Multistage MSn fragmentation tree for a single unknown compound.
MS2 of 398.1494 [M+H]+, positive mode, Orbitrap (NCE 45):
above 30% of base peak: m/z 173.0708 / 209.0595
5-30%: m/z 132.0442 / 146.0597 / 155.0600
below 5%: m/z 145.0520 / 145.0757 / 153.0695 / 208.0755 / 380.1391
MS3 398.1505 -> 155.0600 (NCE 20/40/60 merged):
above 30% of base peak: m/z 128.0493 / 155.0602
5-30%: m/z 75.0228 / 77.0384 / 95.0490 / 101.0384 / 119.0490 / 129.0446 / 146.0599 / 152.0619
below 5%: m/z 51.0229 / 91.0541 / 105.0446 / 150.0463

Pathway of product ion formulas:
C24H20N3O3+ -(C14H13NO3)-> C10H7N2+
FORMULA	C24H19N3O3
SMILES	Cn1nc(CNC(=O)c2ccccc2C(=O)c2ccccc2)c2ccccc2c1=O
